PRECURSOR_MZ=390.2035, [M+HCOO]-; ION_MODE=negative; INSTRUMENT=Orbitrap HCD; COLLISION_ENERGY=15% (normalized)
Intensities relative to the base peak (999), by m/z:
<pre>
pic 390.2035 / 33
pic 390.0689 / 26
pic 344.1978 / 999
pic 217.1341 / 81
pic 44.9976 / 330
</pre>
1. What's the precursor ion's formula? C20H28N3O5-
2. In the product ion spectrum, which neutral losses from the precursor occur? CH2O2 (formic acid from the adduct) to 344.1978
3. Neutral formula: C19H27N3O3
4. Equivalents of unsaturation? 8
5. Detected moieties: amide, urea, benzene ring
6. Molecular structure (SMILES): CC(C)C(=O)N1CCCc2ccc(NC(=O)NCC3CCCO3)cc21
